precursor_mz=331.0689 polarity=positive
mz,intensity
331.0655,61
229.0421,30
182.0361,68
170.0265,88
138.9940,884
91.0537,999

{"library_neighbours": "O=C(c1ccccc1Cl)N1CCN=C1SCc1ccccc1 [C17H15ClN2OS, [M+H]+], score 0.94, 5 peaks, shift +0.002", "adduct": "[M+H]+", "candidate_formulas": "C14H13ClF6 (+1.9 ppm), C15H14N4OS2 (+2.2 ppm), C7H15F4N2O6P (+3.8 ppm); 50 CHNOPSFCl formulas within 5 ppm", "formula": "C15H14N4OS2", "smiles": "Cc1nc2ccc(C(=O)Nc3c4c(nn3C)CSC4)cc2s1", "instrument": "Orbitrap ID-X", "collision_energy": "NCE 30%"}
